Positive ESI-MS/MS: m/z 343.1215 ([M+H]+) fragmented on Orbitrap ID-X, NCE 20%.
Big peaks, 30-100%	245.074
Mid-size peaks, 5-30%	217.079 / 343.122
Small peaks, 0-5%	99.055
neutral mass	342.1150
candidate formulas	C14H22ClF3N2S (-0.6 ppm), C15H20FN2O4P (-0.7 ppm), C10H15FN10OS (+2.1 ppm), C17H18N4O2S (-2.4 ppm); 38 CHNOPSFCl formulas within 5 ppm
formula	C17H18N4O2S
precursor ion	C17H19N4O2S+
fragments	245.074 C13H13N2OS+, 217.079 C12H13N2S+
smiles	c1(NC(=O)CSc2nc3c(cc2C#N)CCCCC3)cc(C)on1
